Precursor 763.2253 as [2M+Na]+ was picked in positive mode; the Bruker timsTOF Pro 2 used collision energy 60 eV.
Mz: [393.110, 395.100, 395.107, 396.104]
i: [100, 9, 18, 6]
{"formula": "C19H19ClN4O2"}
